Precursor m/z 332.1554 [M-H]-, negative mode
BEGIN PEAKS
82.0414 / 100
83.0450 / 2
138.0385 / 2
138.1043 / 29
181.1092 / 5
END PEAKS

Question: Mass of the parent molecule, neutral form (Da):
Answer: 333.1623
Question: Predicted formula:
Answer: C16H23N5OS
Question: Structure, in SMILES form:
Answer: C(CNC(=O)Nc1ccnn1C(C)(C)C)c1nc2c(s1)CCC2
Question: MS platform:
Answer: Bruker timsTOF Pro 2
Question: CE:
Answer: 40 eV
Question: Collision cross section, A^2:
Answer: 196.3
